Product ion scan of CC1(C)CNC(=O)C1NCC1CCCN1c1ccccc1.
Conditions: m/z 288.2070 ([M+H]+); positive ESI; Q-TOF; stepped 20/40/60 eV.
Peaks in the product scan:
[
mass=77.039;height=10
mass=104.050;height=14
mass=106.066;height=5
mass=117.058;height=3
mass=118.066;height=7
mass=130.066;height=7
mass=132.082;height=17
mass=144.082;height=2
mass=158.097;height=13
mass=160.113;height=100
mass=288.207;height=31
]
